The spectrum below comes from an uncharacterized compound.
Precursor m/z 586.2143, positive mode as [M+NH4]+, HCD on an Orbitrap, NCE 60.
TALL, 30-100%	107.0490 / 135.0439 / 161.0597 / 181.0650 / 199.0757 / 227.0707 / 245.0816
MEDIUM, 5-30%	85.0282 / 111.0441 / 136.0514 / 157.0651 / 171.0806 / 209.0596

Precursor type [M+NH4]+; M(neutral) = 586.2143 - 18.0338 = 568.1805 Da.
Within 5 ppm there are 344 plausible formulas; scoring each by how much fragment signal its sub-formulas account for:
C38H29ClO3 -0.1 ppm, 100%
C27H28N4O10 -0.1 ppm, 100%
C26H32O14 +2.2 ppm, 100%
Result: C26H32O14 (+2.2 ppm, RDBE 11). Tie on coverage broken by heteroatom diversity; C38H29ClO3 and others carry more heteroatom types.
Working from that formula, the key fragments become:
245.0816 C14H13O4+, loss of C12H23NO10
227.0707 C14H11O3+, loss of C12H25NO11
209.0596 C14H9O2+, loss of C12H27NO12
199.0757 C13H11O2+, loss of C13H25NO12
181.0650 C13H9O+, loss of C13H27NO13
161.0597 C10H9O2+, loss of C16H27NO12
135.0439 C8H7O2+, loss of C18H29NO12
107.0490 C7H7O+, loss of C19H29NO13
85.0282 C4H5O2+, loss of C22H31NO12
State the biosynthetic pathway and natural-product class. Shikimates and Phenylpropanoids > Stilbenoids
Thus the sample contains Mulberroside A (C26H32O14), drawn as OCC1OC(Oc2cc(O)cc(C=Cc3ccc(OC4OC(CO)C(O)C(O)C4O)cc3O)c2)C(O)C(O)C1O.
